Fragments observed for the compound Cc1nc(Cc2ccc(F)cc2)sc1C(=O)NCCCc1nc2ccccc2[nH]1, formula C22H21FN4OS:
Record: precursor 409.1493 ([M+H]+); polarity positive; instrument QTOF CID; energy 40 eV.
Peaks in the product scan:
109.045 74
159.092 325
162.072 22
165.017 23
202.098 111
206.044 225
208.060 21
234.039 999
409.150 25
